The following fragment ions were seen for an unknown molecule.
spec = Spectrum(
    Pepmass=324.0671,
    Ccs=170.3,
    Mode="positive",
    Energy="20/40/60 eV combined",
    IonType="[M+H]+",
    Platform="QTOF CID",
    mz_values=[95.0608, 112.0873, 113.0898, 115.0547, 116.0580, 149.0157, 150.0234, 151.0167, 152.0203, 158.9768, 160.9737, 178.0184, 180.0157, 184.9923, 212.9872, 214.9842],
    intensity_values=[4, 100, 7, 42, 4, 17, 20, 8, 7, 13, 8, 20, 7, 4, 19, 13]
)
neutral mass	323.0592
precursor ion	C15H16Cl2N3O+
formula	C15H15Cl2N3O
groups	amide, benzene ring, pyrazole, aryl chloride
smiles	Clc1cccc(Cl)c1C1CC1C(=O)Nc1[nH]nc(C)c1C
